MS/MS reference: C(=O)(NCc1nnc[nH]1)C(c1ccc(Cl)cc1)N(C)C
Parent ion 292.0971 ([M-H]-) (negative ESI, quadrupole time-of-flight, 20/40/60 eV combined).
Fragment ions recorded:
# m/z	Abundance
68.026	3
81.034	7
97.052	100
123.031	18
292.098	67
CCS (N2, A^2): 174.8
